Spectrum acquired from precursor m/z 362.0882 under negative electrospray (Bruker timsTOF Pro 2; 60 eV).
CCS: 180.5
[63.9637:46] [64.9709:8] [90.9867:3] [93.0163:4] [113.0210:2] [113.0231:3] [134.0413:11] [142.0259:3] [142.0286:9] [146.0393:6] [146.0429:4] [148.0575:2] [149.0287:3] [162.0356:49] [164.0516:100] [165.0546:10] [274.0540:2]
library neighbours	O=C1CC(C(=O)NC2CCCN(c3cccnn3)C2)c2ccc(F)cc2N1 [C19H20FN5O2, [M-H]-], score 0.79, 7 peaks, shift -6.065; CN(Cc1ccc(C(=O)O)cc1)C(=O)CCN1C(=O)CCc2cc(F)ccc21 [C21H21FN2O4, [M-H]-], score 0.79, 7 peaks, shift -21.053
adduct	[M+HCOO]-
formula	C14H17F2NO3S
precursor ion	C15H18F2NO5S-
fragments	164.0516 C9H7FNO-; 162.0356 C9H5FNO-; 146.0393 C9H5FN-; 142.0286 C9H4NO-; 134.0413 C8H5FN-; 63.9637 O2S-
smiles	O=C(CCc1cc(F)ccc1F)NCC1CCS(=O)(=O)C1
name	3-(2,5-difluorophenyl)-N-[(1,1-dioxo-1lambda6-thiolan-3-yl)methyl]propanamide
